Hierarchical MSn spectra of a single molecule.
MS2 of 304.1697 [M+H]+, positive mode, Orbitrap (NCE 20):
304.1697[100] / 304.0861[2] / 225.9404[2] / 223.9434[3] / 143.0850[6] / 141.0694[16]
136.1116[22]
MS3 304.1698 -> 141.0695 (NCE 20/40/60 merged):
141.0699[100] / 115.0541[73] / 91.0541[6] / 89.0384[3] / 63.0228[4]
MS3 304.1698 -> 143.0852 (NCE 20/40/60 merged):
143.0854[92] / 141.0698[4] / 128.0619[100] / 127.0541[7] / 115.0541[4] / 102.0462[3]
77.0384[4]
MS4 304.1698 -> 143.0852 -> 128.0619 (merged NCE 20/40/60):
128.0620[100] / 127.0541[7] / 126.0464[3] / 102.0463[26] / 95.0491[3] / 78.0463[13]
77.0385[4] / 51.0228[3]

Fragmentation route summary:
C21H22NO+ -(C10H13NO)-> C11H9+
C21H22NO+ -(C10H11NO)-> C11H11+ -(CH3)-> C10H8+
Question: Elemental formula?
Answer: C21H21NO
Question: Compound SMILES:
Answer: Cc1cc(C)c(NC(=O)Cc2cccc3ccccc23)c(C)c1
